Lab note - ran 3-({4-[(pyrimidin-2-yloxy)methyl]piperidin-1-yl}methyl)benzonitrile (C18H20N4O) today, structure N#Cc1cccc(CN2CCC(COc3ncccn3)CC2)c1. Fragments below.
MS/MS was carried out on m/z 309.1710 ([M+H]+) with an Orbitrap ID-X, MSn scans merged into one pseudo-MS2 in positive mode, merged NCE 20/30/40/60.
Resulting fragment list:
strong (>30%): 116.0492 [C8H6N+] 213.1386 [C14H17N2+]
medium (5-30%): 63.0228 [C5H3+] 89.0384 [C7H5+] 309.1713 [C18H21N4O+]
weak (<5%): 69.0696 [C5H9+] 96.0805 [C6H10N+]
